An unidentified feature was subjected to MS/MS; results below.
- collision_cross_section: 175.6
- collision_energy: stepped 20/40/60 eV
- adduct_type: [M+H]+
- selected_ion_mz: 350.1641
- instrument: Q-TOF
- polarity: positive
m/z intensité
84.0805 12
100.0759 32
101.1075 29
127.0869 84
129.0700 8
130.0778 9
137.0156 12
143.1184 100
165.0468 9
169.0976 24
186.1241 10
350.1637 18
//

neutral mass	349.1557
fragments	169.0976 C8H13N2O2+, 143.1184 C7H15N2O+, 127.0869 C6H11N2O+, 101.1075 C5H13N2+, 100.0759 C5H10NO+
formula	C18H24ClN3O2
smiles	C(=O)(NCC1(c2ccc(Cl)cc2)CC1)N1CCCN(C(C)=O)CC1
name	4-acetyl-N-{[1-(4-chlorophenyl)cyclopropyl]methyl}-1,4-diazepane-1-carboxamide
